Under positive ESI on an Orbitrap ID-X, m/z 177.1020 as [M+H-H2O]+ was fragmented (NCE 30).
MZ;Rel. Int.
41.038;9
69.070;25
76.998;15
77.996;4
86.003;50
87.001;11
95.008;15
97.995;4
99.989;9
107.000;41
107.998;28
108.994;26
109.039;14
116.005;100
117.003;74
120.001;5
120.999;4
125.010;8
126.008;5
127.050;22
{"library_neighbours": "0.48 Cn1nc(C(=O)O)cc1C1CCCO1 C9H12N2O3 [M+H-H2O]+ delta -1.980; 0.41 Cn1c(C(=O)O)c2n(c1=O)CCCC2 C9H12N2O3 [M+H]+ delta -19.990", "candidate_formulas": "C10H14N2O2 (-1.2 ppm), C5H15ClN6 (+3.2 ppm)", "formula": "C10H14N2O2", "smiles": "C1CC1C(C)n1nc(C(=O)O)cc1C"}
